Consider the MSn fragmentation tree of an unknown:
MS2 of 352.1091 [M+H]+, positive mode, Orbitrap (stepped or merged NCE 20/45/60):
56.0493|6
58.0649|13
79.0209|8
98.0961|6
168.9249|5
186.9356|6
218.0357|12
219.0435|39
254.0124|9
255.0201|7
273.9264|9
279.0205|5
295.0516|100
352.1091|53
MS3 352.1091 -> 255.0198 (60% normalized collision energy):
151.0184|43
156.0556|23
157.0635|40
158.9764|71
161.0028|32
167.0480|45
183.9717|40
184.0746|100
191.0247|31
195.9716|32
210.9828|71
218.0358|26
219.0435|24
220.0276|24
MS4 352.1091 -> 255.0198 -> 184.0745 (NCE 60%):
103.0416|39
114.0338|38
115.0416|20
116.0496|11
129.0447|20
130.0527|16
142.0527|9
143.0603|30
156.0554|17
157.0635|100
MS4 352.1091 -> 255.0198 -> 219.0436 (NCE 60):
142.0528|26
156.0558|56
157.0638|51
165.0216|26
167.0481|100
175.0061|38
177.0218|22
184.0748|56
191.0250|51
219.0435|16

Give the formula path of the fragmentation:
C16H20Cl2N5+ -(C6H11N)-> C10H9Cl2N4+ -(Cl2H)-> C10H8N4+
C16H20Cl2N5+ -(C6H11N)-> C10H9Cl2N4+ -(ClH)-> C10H8ClN4+
formula	C16H19Cl2N5
smiles	n1c(N2CC(C)NC(C)C2)ncc(-c2cccc(Cl)c2Cl)c1N
